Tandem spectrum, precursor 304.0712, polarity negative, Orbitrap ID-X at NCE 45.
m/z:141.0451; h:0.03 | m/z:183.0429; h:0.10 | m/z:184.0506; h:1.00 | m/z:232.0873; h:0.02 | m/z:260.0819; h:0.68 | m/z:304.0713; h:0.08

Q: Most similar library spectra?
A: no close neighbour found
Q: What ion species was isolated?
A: [M-H]-
Q: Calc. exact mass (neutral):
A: 305.0800
Q: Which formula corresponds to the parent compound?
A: C17H11N3O3
Q: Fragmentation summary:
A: 260.0819 C16H10N3O-, 184.0506 C10H6N3O-, 183.0429 C10H5N3O-
Q: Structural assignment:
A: O=C(O)c1cccc(Nc2ncnc3c2oc2ccccc23)c1
Q: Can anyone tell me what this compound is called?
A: 3-([1]benzofuro[3,2-d]pyrimidin-4-ylamino)benzoic acid
